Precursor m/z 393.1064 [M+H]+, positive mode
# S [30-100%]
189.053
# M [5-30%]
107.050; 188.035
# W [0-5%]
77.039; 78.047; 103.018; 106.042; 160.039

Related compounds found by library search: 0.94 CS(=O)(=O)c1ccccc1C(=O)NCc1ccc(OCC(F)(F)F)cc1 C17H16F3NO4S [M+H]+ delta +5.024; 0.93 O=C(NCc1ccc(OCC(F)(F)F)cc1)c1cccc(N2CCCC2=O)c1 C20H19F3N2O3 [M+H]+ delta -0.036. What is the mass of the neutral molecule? 392.0984. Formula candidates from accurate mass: C15H17N6O5P (-1.7 ppm), C19H15F3N2O4 (+1.9 ppm), C17H13ClN10 (-5.6 ppm), C10H14F6N8S (+6.4 ppm), C14H14ClFN10O (-8.5 ppm); 187 CHNOPSFCl formulas within 10 ppm. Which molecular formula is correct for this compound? C19H15F3N2O4. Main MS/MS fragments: 189.053 C9H8F3O+; 188.035 C10H6NO3+; 107.050 C7H7O+; 78.047 C6H6+. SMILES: CN1C(=O)c2ccc(C(=O)NCc3ccc(OCC(F)(F)F)cc3)cc2C1=O. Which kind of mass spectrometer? Bruker timsTOF Pro 2. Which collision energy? stepped 20/40/60 eV. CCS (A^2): 198.6.
